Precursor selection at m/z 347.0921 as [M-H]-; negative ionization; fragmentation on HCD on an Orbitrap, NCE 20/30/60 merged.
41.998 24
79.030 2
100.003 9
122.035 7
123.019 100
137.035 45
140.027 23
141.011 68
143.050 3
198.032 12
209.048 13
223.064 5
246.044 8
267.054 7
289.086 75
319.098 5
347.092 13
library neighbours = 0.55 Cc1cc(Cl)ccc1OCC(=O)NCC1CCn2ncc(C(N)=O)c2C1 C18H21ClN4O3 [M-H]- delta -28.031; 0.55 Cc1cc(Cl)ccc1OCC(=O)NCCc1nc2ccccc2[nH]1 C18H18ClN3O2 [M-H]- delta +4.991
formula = C16H17ClN4O3
rdbe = 10
smiles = Cc1cc(OCC(=O)NCCNC(=O)c2cnccn2)ccc1Cl
name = N-(2-{[(4-chloro-3-methylphenoxy)acetyl]amino}ethyl)pyrazine-2-carboxamide
